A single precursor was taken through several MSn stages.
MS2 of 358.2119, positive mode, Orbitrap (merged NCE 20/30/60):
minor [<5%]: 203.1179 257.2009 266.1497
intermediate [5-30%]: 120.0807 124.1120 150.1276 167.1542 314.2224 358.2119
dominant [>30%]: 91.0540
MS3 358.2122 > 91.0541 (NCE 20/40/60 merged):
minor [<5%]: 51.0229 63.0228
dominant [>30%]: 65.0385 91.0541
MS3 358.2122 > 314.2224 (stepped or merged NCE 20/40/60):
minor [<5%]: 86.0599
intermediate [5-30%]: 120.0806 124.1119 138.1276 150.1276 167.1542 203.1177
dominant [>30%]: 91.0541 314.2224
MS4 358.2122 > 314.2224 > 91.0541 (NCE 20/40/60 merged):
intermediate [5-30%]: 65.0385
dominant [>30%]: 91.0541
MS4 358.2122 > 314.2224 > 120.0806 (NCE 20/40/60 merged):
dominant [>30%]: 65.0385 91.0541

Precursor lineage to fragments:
C20H28N3O3+ -(C13H21N3O3)-> C7H7+
C20H28N3O3+ -(CO2)-> C19H28N3O+ -(C12H21N3O)-> C7H7+
C20H28N3O3+ -(CO2)-> C19H28N3O+ -(C11H18N2O)-> C8H10N+
The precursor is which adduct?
[M+H]+
Neutral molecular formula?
C20H27N3O3
Translate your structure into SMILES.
O=C(NCC(=O)N1CC(N2CC3CCCC3C2)C1)OCc1ccccc1
